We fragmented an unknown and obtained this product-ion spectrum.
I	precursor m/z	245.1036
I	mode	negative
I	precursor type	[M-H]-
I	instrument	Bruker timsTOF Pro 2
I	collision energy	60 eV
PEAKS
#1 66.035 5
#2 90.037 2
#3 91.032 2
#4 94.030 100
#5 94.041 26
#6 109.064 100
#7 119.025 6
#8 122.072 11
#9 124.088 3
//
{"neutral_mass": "246.1117", "fragments": "122.072 C6H8N3-; 94.041 C4H4N3-; 94.030 C5H4NO-", "formula": "C12H14N4O2", "groups": "amide; pyridine; pyrazole", "smiles": "CCc1cc(NC(=O)c2ncccc2O)n(C)n1"}
